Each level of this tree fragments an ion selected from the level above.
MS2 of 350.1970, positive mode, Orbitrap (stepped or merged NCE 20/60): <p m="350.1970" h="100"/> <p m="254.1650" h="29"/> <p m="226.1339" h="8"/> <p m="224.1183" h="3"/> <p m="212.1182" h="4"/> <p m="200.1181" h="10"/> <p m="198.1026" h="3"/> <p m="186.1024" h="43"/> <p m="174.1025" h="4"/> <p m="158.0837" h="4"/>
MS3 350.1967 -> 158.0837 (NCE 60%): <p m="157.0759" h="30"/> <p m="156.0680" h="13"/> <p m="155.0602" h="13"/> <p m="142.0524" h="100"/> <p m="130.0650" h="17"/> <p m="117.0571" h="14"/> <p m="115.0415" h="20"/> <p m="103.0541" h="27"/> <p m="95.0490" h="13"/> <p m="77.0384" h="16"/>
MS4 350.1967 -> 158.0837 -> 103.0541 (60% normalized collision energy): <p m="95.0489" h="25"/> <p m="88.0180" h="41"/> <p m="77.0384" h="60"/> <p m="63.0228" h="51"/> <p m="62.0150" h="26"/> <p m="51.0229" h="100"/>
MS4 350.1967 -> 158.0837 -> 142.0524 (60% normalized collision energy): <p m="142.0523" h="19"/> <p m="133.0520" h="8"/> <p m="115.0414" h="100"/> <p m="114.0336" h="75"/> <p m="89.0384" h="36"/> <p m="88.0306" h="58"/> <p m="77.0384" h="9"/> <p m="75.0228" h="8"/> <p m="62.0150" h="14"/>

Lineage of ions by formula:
C20H24N5O+ -(C10H14N3O)-> C10H10N2+ -(CH4)-> C9H6N2+
adduct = [M+H]+
formula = C20H23N5O
smiles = Cc1cc(C)c2ccc(N3CCC(COc4cnccn4)CC3)nc2n1
